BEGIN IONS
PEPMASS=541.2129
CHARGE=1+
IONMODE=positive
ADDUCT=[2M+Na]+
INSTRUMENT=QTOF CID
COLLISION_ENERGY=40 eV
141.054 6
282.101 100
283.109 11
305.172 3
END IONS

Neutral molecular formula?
C14H14FN3O
What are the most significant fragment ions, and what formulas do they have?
282.101 C14H14FN3NaO+
